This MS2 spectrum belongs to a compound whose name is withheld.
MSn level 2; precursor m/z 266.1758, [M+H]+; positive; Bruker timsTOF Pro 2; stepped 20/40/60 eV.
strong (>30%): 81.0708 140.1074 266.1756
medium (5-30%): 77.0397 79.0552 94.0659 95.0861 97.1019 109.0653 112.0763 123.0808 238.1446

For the [M+H]+ case the neutral comes to 266.1758 - 1.0073 = 265.1685 Da.
Exam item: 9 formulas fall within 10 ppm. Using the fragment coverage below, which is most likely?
C15H23NO3 +2.8 ppm, 98%
C9H24N5O2P +6.6 ppm, 79%
C8H20FN7O2 +8.6 ppm, 83%
best_formula=C15H23NO3 ppm_error=+2.8 rdbe=5
Fragment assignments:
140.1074 C8H14NO+, loss of C7H10O2
123.0808 C8H11O+, loss of C7H13NO2
95.0861 C7H11+, loss of C8H13NO3
81.0708 C6H9+, loss of C9H15NO3
79.0552 C6H7+, loss of C9H17NO3
Rough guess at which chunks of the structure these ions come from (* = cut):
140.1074 *NC(=O)C1(CC=C)CCC1
123.0808 *C(=O)C1(CC=C)CCC1
95.0861 *C1(CC=C)CCC1
81.0708 *C1CCC(*)CC1
Taken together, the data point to C=CCC1(C(=O)NC2CCC(C(=O)O)CC2)CCC1 (C15H23NO3).
